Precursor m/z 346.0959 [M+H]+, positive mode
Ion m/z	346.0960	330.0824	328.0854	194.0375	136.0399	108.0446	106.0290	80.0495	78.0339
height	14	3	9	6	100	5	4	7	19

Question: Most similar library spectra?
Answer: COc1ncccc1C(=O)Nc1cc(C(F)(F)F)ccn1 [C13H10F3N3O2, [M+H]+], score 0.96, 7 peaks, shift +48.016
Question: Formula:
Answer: C17H16ClN3O3
Question: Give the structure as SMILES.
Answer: C1CN(c2ccccc2Cl)C(=O)C1NC(=O)c1cccnc1OC
Question: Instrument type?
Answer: Bruker timsTOF Pro 2
Question: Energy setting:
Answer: 20/40/60 eV combined
Question: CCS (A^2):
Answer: 176.7
